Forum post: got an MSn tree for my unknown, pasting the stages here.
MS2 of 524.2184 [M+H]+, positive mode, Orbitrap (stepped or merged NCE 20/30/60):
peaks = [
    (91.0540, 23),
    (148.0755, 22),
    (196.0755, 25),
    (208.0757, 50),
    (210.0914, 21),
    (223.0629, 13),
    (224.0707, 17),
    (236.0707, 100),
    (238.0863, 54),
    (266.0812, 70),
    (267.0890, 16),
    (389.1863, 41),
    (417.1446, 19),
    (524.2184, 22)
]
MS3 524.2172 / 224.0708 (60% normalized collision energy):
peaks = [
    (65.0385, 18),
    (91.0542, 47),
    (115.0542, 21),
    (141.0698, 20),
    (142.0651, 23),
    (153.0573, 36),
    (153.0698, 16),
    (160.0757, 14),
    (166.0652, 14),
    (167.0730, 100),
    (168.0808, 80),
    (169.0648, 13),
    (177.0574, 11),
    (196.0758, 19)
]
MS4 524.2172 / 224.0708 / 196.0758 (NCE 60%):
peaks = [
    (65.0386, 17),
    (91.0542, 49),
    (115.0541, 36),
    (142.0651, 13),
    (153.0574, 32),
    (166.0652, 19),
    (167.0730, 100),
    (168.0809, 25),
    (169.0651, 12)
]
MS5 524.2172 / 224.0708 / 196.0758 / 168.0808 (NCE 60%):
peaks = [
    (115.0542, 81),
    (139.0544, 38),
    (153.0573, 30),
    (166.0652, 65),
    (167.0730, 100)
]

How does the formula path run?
C31H30N3O5+, minus C17H20N2O3 gives C14H10NO2+, minus CO gives C13H10NO+, minus CO gives C12H10N+
Formula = C31H29N3O5
Smiles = COc1ccc(C2Nc3cccc(O)c3C(=O)N2Cc2ccccc2)cc1COc1ccc(NC(C)=O)cc1
